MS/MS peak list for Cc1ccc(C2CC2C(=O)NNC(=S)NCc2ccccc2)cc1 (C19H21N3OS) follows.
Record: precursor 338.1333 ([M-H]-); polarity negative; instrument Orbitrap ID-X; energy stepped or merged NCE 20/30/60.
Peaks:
71.9781;208
131.0858;84
189.1024;999
199.0867;62
213.0898;517
231.0588;90
304.1446;303
338.1324;636
